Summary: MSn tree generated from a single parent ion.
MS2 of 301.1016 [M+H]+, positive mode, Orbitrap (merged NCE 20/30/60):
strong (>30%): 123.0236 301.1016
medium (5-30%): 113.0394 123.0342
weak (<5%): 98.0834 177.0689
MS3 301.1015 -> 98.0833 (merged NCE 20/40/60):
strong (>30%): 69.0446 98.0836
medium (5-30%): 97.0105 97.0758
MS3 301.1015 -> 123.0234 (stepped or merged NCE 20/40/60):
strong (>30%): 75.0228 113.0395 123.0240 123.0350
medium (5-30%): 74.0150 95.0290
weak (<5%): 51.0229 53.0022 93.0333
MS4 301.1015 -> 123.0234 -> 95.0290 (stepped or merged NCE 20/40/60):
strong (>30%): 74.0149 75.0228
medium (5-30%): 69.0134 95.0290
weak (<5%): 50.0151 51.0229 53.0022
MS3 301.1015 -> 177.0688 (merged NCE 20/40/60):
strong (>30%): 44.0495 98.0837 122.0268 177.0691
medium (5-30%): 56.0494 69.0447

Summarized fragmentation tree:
C13H18FN2O3S+ -(C8H8FO3S)-> C5H10N2+
C13H18FN2O3S+ -(C7H5FO)-> C6H13N2O2S+
Question: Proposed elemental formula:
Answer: C13H17FN2O3S
Question: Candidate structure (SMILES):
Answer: CS(=O)(=O)N1CCCN(C(=O)c2ccc(F)cc2)CC1
